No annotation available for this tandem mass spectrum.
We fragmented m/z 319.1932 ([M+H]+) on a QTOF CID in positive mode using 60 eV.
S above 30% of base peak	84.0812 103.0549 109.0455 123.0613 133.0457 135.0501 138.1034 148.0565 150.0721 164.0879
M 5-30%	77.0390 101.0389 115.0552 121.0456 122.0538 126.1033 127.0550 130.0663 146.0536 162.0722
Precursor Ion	C17H24FN4O+
Diagnostic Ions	109.0455 = fluorobenzyl, 77.0390 = phenyl
Formula	C17H23FN4O
Smiles	CC(C)(C)c1nc(CN2CCOC(c3cccc(F)c3)C2)n[nH]1
